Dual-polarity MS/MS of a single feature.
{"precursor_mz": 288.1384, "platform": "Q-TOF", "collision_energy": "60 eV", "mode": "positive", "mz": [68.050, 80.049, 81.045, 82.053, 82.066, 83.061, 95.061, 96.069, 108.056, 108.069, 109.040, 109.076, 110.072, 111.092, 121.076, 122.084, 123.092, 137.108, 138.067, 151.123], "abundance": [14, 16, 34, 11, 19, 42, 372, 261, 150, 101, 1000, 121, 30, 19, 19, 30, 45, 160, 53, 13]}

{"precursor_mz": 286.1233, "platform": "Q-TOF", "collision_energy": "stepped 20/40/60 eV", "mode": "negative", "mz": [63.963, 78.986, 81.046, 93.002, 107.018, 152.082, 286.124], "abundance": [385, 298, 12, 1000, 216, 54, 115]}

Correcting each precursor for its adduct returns 287.1311 from 288.1384 as [M+H]+; 287.1306 from 286.1233 as [M-H]-.
What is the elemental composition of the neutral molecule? C12H21N3O3S. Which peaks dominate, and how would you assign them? from the [M-H]- precursor, 152.082 C7H10N3O-, 107.018 C3H7O2S-, 93.002 C2H5O2S-, 78.986 CH3O2S-, 63.963 O2S-. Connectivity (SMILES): CCn1nc(C)cc1C(=O)NC(C)CS(=O)(=O)CC.
